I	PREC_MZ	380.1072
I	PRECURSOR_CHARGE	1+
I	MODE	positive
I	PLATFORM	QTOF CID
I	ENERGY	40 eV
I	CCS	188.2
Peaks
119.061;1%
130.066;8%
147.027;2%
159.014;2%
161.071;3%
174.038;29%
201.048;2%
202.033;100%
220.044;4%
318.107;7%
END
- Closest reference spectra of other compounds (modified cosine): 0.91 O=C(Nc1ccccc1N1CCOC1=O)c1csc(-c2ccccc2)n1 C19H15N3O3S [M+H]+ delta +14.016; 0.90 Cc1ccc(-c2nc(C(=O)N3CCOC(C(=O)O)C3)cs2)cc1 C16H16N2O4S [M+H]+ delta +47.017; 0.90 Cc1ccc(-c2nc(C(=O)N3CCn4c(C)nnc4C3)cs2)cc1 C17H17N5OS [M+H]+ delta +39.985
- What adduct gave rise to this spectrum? [M+H]+
- Uncharged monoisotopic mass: 379.0991
- Possible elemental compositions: C15H12F3N7O2 (-1.4 ppm), C20H17N3O3S (+2.3 ppm), C16H16F2N5O2P (-2.8 ppm), C12H13F4N7O3 (-4.4 ppm), C10H18ClF4N7S (+8.0 ppm); 138 CHNOPSFCl formulas within 10 ppm
- Best-fit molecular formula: C20H17N3O3S
- Which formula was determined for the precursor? C20H18N3O3S+
- Fragment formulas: 318.107 C19H16N3S+; 202.033 C11H8NOS+; 174.038 C10H8NS+; 161.071 C9H9N2O+; 130.066 C9H8N+
- SMILES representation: Cc1ccc(-c2nc(C(=O)Nc3ccccc3N3CCOC3=O)cs2)cc1
- Substance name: 2-(4-methylphenyl)-N-[2-(2-oxo-1,3-oxazolidin-3-yl)phenyl]-1,3-thiazole-4-carboxamide
